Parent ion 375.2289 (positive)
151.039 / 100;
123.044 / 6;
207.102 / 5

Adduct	[M+H]+
Formula	C21H30N2O4
Name	1-cyclopropanecarbonyl-4-[3-methoxy-4-(2-methylpropoxy)benzoyl]-1,4-diazepane
Smiles	COc1cc(C(=O)N2CCCN(C(=O)C3CC3)CC2)ccc1OCC(C)C
Instrument	Bruker timsTOF Pro 2
Collision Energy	40 eV
Ccs	195.7
